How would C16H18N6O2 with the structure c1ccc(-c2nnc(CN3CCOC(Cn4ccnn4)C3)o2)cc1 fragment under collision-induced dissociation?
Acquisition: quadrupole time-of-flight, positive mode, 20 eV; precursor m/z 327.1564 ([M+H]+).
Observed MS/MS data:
Peak: 181.109 / 100 "C8H13N4O+",
Peak: 327.156 / 16 "C16H19N6O2+",
Peak: 112.076 / 7 "C6H10NO+",
Peak: 258.124 / 6 "C14H16N3O2+",
Peak: 256.108 / 4 "C14H14N3O2+",
Peak: 299.151 / 3,
Peak: 98.060 / 3 "C5H8NO+",
Peak: 153.103 / 3,
Peak: 202.098 / 2 "C11H12N3O+"
CCS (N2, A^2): 174.7
